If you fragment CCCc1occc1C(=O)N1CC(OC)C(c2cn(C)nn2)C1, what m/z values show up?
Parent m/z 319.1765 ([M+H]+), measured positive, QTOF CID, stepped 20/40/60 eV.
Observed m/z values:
SMALL PEAKS: 80.025 81.033 108.021 109.065 119.049 | MID-SIZE PEAKS: 79.054 81.070 91.054 109.029 209.104 319.177 | BIG PEAKS: 137.060
CCS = 173.3
